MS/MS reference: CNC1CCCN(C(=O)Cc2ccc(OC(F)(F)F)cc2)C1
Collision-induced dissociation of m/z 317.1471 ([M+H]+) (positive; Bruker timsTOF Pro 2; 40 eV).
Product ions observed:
84.0817 100 C5H10N+
109.0456 3
175.0374 81 C8H6F3O+
286.1065 22 C14H15F3NO2+
